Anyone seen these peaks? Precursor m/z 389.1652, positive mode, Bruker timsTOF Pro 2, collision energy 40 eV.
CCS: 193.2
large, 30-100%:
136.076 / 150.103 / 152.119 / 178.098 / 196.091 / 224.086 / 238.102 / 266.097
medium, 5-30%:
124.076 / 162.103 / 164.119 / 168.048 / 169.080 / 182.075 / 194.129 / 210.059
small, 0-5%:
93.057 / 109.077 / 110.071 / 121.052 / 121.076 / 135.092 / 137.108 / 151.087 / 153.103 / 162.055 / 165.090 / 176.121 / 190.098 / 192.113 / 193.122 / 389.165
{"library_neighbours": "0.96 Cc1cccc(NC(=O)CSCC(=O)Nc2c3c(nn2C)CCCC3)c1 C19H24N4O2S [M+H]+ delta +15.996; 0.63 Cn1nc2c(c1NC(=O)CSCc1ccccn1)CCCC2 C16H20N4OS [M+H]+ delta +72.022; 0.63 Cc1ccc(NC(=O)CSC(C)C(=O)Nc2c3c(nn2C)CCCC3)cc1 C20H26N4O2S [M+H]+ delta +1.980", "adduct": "[M+H]+", "formula": "C19H24N4O3S", "precursor_ion": "C19H25N4O3S+", "fragments": "266.097 C12H16N3O2S+, 238.102 C11H16N3OS+, 224.086 C10H14N3OS+, 196.091 C9H14N3S+, 178.098 C9H12N3O+, 152.119 C8H14N3+, 150.103 C8H12N3+, 136.076 C8H10NO+", "groups": "amide, methoxy, thioether, benzene ring, pyrazole", "smiles": "COc1ccc(NC(=O)CSCC(=O)Nc2c3c(nn2C)CCCC3)cc1", "name": "2-({[(4-methoxyphenyl)carbamoyl]methyl}sulfanyl)-N-(2-methyl-4,5,6,7-tetrahydro-2H-indazol-3-yl)acetamide"}
